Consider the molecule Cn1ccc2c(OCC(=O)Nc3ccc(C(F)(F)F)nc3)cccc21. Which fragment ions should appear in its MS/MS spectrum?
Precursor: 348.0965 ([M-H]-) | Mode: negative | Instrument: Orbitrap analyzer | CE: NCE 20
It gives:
add_peak(146.0605, 6) [C9H8NO-] add_peak(162.0164, 57) add_peak(290.0903, 35) [C15H11F3N3-] add_peak(348.0957, 100) [C17H13F3N3O2-]
